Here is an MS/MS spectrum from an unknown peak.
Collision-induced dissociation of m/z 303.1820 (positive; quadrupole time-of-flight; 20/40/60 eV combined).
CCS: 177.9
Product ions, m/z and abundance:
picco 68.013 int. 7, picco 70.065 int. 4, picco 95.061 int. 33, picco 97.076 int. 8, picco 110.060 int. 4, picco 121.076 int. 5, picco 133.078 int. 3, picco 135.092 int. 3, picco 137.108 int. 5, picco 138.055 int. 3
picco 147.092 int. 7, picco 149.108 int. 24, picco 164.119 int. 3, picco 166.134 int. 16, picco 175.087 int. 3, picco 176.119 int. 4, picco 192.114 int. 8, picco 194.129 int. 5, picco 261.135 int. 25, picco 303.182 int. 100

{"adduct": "[M+H]+", "formula": "C16H22N4O2", "smiles": "Cc1cc(C2CCCN(C(=O)c3cc(C(C)C)no3)C2)n[nH]1"}
